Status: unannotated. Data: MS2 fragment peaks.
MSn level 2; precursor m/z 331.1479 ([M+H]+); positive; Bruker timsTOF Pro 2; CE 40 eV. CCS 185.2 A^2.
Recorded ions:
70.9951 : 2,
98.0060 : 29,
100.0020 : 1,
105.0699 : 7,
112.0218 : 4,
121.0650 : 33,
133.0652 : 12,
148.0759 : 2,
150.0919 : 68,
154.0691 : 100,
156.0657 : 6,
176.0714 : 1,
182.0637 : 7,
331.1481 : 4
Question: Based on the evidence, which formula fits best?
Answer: C18H22N2O2S
Question: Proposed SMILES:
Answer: CC(C)(C)c1nc(CC(=O)N2CCc3ccc(O)cc3C2)cs1
